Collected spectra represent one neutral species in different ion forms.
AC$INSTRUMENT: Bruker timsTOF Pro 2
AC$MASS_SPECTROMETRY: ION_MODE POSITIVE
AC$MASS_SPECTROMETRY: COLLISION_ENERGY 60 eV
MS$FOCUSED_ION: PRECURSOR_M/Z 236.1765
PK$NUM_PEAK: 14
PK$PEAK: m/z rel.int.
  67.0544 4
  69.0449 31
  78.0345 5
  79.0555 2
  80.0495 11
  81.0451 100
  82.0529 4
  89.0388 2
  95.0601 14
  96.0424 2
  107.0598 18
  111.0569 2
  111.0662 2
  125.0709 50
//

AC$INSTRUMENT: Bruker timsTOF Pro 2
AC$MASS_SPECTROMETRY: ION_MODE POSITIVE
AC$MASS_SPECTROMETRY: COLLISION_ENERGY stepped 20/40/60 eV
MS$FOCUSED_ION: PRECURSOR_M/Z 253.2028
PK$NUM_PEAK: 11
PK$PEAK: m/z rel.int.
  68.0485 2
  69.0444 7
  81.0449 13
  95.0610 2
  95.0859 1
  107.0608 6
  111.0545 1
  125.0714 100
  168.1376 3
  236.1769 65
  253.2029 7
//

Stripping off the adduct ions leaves 252.1958 from 236.1765 as [M+H-NH3]+; 252.1955 from 253.2028 as [M+H]+.
Formula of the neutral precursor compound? C13H24N4O. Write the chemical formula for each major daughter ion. from the [M+H]+ precursor, 236.1769 C13H22N3O+; 125.0714 C6H9N2O+; 107.0608 C6H7N2+; 81.0449 C4H5N2+; 69.0444 C3H5N2+. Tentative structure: NC1CCCCCN(CC(O)Cn2cccn2)C1.
